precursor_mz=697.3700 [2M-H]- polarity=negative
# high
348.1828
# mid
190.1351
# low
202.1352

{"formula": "C20H23N5O", "groups": "amide, nitrile, benzene ring, pyrrolidine", "smiles": "CC(C)c1n[nH]c(C2CN(C(=O)c3ccc(C#N)cc3)CC2C2CC2)n1", "instrument": "Bruker timsTOF Pro 2", "collision_energy": "stepped 20/40/60 eV", "ccs": "266.9"}
